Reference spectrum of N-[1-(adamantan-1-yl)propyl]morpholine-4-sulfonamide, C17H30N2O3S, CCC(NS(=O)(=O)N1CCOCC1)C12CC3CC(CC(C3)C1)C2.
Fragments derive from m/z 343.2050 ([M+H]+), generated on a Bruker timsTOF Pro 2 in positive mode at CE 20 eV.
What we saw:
88.0762 / 0.03 C4H10NO+, 135.1175 / 0.69 C10H15+, 150.0225 / 0.18 C4H8NO3S+, 167.0490 / 1.00
343.2060 / 0.60 C17H31N2O3S+
Collision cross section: 176.6
